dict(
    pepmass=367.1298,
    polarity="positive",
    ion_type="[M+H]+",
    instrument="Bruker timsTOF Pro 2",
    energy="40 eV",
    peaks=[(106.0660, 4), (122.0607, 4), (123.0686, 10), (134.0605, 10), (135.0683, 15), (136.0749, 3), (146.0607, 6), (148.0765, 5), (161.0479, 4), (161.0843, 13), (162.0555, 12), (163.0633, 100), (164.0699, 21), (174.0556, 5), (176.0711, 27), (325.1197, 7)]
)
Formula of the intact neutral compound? C20H18N2O5
Structure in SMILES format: O=C1CCc2cc(OCC(=O)Oc3ccc4c(c3)CCC(=O)N4)ccc2N1
